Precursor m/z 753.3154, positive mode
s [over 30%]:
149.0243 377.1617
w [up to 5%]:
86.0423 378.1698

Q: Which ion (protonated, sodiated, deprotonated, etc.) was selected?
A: [2M+H]+
Q: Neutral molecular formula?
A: C21H20N4O3
Q: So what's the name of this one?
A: 4-[4-(3-phenyl-1H-1,2,4-triazol-5-yl)piperidine-1-carbonyl]benzoic acid
Q: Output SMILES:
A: O=C(O)c1ccc(C(=O)N2CCC(c3nc(-c4ccccc4)n[nH]3)CC2)cc1
Q: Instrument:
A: Bruker timsTOF Pro 2
Q: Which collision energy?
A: 60 eV
Q: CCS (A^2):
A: 270.9
